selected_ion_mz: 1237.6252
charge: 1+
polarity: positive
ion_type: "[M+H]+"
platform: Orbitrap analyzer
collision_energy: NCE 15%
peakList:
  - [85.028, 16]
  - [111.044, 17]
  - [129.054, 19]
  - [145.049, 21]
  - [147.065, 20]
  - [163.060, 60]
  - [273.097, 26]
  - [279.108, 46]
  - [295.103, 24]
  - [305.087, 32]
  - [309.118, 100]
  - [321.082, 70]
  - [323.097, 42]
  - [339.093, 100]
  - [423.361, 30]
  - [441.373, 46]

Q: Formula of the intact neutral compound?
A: C59H96O27
Q: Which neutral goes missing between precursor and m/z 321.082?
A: C47H80O17
Q: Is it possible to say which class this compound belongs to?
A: Lipids and lipid-like molecules > Prenol lipids > Terpene glycosides
Q: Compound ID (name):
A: Primulic acid 2
Q: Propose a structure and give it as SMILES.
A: CC1OC(OC2C(OC3C(O)C(C(=O)O)OC(OC4CCC5(C)C(CCC6(C)C5CCC57OCC8(CCC(C)(C)CC85)C(O)CC67C)C4(C)C)C3OC3OC(CO)C(OC4OCC(O)C(O)C4O)C(O)C3O)OC(CO)C(O)C2O)C(O)C(O)C1O
Q: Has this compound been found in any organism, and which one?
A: Primula veris
